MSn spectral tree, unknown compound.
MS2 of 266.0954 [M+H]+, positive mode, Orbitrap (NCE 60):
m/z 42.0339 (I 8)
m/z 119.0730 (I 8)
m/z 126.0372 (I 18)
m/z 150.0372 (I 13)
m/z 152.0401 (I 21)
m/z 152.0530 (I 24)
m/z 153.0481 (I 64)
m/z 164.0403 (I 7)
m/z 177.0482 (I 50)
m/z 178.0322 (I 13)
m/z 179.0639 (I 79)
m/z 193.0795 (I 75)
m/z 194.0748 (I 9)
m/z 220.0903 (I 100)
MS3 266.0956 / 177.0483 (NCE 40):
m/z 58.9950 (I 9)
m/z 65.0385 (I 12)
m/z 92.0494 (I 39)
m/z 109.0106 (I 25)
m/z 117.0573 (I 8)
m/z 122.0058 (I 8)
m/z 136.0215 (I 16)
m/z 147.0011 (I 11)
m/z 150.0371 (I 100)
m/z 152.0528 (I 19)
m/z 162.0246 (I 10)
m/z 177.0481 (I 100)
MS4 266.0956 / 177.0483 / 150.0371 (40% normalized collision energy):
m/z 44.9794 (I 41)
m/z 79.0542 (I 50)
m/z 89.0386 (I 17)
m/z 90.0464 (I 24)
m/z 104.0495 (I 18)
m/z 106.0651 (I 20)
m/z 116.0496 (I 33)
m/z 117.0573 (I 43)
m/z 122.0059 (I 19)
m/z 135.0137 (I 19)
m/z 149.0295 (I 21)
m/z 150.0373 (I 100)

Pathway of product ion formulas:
C12H16N3O2S+, minus C3H7NO2 gives C9H9N2S+, minus CHN gives C8H8NS+
FORMULA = C12H15N3O2S
SMILES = Cc1nc(NC(C)C(=O)O)c2c(C)c(C)sc2n1
